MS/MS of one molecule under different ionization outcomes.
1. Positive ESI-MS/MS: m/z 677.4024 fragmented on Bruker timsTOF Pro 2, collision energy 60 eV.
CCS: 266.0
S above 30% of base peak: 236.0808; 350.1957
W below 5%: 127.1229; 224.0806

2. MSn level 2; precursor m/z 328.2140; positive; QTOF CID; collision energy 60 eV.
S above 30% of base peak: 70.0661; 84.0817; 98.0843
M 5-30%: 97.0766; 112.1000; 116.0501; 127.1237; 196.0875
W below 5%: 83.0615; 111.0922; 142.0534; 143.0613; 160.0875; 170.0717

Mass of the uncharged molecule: 327.2066 from 677.4024 as [2M+Na]+; 327.2067 from 328.2140 as [M+H]+.
Formula: C18H25N5O
Fragments: from the [M+H]+ precursor, 127.1237 C7H15N2+; 112.1000 C6H12N2+; 98.0843 C5H10N2+; 84.0817 C5H10N+; 70.0661 C4H8N+
Smiles: c1(-n2ccc(NC(=O)CCN3CCN(CC)CC3)n2)ccccc1
